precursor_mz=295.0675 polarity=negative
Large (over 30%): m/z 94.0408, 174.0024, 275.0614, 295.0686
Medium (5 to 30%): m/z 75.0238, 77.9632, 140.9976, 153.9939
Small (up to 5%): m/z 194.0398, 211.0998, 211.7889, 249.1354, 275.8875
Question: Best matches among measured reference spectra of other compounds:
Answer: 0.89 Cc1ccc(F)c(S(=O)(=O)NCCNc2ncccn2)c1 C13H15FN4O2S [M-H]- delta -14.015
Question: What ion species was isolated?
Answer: [M-H]-
Question: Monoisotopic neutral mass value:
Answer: 296.0743
Question: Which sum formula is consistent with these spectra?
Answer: C12H13FN4O2S
Question: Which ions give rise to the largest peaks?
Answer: 275.0614 C12H11N4O2S-; 94.0408 C4H4N3-; 75.0238 C6H3-
Question: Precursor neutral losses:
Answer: FH (hydrogen fluoride) to 275.0614
Question: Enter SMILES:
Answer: O=S(=O)(NCCNc1ncccn1)c1ccccc1F
Question: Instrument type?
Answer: Bruker timsTOF Pro 2
Question: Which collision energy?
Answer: 20/40/60 eV combined
Question: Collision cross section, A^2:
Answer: 167.8
